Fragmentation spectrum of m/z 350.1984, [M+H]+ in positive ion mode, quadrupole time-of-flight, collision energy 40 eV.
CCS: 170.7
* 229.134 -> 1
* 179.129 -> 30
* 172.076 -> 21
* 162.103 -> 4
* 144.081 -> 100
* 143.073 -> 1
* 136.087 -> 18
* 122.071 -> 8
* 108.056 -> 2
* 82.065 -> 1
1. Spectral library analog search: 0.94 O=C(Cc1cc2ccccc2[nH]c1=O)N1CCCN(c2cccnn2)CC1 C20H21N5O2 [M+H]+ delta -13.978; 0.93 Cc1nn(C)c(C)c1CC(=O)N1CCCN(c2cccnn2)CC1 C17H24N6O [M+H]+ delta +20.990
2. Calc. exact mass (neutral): 349.1903
3. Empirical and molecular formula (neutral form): C20H23N5O
4. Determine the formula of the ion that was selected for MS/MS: C20H24N5O+
5. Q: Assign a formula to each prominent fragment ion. 179.129 C9H15N4+, 172.076 C11H10NO+, 144.081 C10H10N+
6. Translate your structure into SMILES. Cn1cc(CC(=O)N2CCCN(c3cccnn3)CC2)c2ccccc21
